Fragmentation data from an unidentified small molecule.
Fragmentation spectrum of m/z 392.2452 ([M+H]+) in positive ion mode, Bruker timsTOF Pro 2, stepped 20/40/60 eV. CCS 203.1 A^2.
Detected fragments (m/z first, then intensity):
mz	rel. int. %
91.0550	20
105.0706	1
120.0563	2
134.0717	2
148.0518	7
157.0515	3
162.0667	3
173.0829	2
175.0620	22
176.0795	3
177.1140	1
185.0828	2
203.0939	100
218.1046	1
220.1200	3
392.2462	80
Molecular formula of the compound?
C23H29N5O
Compound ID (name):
N-[(1-benzylcyclopentyl)methyl]-1'-ethyl-1-methyl-1H,1'H-[3,4'-bipyrazole]-4-carboxamide
Resolved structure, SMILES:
O=C(NCC1(Cc2ccccc2)CCCC1)c1cn(C)nc1-c1cnn(CC)c1
